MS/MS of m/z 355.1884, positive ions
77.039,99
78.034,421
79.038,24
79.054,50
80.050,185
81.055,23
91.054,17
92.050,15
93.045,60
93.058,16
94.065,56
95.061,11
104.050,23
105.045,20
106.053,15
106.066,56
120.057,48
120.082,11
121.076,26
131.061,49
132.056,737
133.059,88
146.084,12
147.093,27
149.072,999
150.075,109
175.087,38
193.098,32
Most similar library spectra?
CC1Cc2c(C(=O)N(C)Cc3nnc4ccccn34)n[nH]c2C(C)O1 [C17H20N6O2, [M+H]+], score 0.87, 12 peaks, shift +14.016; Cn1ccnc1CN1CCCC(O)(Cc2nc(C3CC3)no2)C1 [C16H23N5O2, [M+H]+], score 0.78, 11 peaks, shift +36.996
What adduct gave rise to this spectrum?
[M+H]+
Predicted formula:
C18H22N6O2
From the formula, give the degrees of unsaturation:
11
Output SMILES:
CC1Cc2c(nn(C)c2C(=O)N(C)Cc2nnc3ccccn23)C(C)O1
Instrument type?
Bruker timsTOF Pro 2
Which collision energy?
60 eV
CCS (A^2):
191.0
